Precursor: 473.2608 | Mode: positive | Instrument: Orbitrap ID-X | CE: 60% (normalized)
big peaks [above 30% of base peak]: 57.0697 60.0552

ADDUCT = [M+H]+
CANDIDATE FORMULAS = C21H36N4O8 (+0.4 ppm), C23H43Cl2FO4 (+2.7 ppm), C25H33F5N2O (+4.7 ppm); 73 CHNOPSFCl formulas within 5 ppm
FORMULA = C21H36N4O8
PRECURSOR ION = C21H37N4O8+
GROUPS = carboxylic acid, ester, amide, alcohol, methoxy, guanidine
SMILES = CCCCCCCC(=O)OCC(O)C(OC)C1OC(C(=O)O)=CC(N=C(N)N)C1NC(C)=O
NAME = Laninamivir octanoate
